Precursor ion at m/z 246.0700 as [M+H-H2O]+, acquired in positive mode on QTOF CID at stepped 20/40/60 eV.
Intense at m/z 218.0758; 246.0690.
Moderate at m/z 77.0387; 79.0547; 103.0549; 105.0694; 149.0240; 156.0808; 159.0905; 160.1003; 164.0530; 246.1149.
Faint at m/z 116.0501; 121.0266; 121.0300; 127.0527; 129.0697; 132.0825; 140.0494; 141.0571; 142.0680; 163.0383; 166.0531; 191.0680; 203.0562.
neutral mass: 263.0728
precursor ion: C12H12N3OS+
neutral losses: CO (carbon monoxide) to 218.0758
formula: C12H13N3O2S
smiles: Cc1ccc(-n2cnnc2SCC(=O)O)cc1C
